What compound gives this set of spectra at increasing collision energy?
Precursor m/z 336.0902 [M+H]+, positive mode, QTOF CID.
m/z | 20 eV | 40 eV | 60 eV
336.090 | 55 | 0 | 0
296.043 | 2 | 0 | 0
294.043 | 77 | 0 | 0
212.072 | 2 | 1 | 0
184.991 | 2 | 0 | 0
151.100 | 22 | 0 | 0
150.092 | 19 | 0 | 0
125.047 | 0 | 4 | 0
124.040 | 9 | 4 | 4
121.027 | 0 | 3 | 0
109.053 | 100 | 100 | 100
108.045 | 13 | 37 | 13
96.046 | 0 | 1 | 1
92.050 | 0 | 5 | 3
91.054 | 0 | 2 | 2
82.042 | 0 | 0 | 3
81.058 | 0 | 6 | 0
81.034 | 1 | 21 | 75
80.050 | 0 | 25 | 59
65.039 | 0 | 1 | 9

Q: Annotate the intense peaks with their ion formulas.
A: 294.043 C13H12NO5S+; 151.100 C9H13NO+; 150.092 C9H12NO+; 109.053 C6H7NO+; 108.045 C6H6NO+; 80.050 C5H6N+
Q: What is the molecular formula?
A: C16H17NO5S
Q: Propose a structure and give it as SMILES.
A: c1(OCCC)cccc(NS(=O)(=O)c2ccc(C(=O)O)cc2)c1
